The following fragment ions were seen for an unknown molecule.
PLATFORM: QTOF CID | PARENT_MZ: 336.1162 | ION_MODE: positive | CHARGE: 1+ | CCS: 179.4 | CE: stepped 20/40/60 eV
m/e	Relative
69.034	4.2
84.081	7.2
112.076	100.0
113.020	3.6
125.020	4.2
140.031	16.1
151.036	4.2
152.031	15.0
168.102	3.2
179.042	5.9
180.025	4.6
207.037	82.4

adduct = [M+H]+
formula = C16H15F2N3O3
groups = ester; lactam; benzene ring; pyrazole; aryl fluoride
name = 2-(2-oxopyrrolidin-1-yl)ethyl 1-(2,4-difluorophenyl)-1H-pyrazole-4-carboxylate
smiles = O=C(OCCN1CCCC1=O)c1cnn(-c2ccc(F)cc2F)c1
